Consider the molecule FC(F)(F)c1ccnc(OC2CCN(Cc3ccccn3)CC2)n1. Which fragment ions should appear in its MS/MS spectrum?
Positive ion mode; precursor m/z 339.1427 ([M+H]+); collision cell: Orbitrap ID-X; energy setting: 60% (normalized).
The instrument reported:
high (> 30 %): m/z 121.0755 [C7H9N2+]	110.0595 [C6H8NO+]	83.0725 [C5H9N+]
mid (5–30 %): m/z 175.1227 [C11H15N2+]	146.0961 [C10H12N+]	144.0803 [C10H10N+]	96.0803 [C6H10N+]	93.0568	92.0490 [C6H6N+]	82.0647 [C5H8N+]	68.0490 [C4H6N+]	55.0539 [C4H7+]
